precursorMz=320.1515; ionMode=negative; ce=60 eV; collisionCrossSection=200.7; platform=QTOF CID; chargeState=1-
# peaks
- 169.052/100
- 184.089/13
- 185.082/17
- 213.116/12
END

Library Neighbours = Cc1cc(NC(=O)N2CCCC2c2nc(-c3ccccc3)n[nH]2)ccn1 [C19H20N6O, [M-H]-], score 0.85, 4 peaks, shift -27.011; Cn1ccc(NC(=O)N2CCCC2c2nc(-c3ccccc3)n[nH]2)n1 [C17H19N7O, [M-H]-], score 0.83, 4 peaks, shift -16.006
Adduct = [M-H]-
Candidate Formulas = C18H19N5O (-0.6 ppm), C12H24ClF4N3 (-2.2 ppm), C15H28FNOS2 (-2.7 ppm), C14H27NO5S (-6.9 ppm); 26 CHNOPSFCl formulas within 10 ppm
Formula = C18H19N5O
Fragments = 213.116 C12H13N4-; 185.082 C10H9N4-; 184.089 C11H10N3-; 169.052 C9H5N4-
Groups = amide, benzene ring, pyrrolidine
Smiles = Cc1[nH]ccc1C(=O)N1CCCC1c1nc(-c2ccccc2)n[nH]1
